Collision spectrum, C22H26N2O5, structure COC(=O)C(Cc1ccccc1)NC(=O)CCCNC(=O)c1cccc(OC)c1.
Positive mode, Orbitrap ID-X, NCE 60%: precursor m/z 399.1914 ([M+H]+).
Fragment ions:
Product m/z: 77.0382 79.0538 92.0253 95.0488 103.0538 105.0443 107.0487 120.0804 121.0644 125.0593 135.0437 187.1226 188.1067
Abund: 25 22 35 88 22 37 85 94 59 347 999 32 31
assignment: [C6H5+] [C6H7+] [C6H4O+] [C6H7O+] [C8H7+] - [C7H7O+] [C8H10N+] [C8H9O+] - [C8H7O2+] [C12H15N2+] [C12H14NO+]
